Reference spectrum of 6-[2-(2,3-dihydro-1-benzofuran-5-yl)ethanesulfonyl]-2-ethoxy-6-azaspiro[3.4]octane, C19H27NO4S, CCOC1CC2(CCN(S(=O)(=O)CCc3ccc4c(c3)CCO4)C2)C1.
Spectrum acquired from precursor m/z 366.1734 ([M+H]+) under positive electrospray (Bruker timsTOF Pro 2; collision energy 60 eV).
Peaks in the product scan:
- strong: 91.0550, 147.0810
- medium: 103.0549, 107.0498, 117.0710, 119.0861, 127.0549, 128.0626, 132.0578
- weak: 77.0393, 79.0550, 131.0497
